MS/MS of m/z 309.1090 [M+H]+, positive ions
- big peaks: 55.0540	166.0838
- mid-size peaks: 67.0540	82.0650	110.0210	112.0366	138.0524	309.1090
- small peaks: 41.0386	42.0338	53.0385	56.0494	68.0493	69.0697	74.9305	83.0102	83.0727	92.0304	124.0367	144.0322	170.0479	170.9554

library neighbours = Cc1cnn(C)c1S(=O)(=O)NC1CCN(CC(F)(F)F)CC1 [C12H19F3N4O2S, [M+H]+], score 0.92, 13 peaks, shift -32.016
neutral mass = 308.1016
candidate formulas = C12H16ClF3N4 (+0.5 ppm), C11H17FN2O7 (-0.8 ppm), C15H12N6O2 (-1.5 ppm), C8H17F4N4O2P (-2.6 ppm), C8H18F2N2O8 (-4.5 ppm); 24 CHNOPSFCl formulas within 5 ppm
formula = C12H16ClF3N4
name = 5-chloro-N-methyl-N-[1-(2,2,2-trifluoroethyl)piperidin-4-yl]pyrimidin-2-amine
smiles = CN(c1ncc(Cl)cn1)C1CCN(CC(F)(F)F)CC1
instrument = Orbitrap ID-X, MSn scans merged into one pseudo-MS2
collision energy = stepped or merged NCE 20/30/40/60
